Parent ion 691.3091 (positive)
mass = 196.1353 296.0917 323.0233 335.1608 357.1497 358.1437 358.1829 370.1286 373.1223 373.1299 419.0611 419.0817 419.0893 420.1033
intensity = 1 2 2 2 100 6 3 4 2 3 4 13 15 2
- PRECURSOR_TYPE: [2M+Na]+
- Molecular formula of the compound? C17H20F2N4O
- MS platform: Bruker timsTOF Pro 2
- CE: 20 eV
- CCS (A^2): 250.3
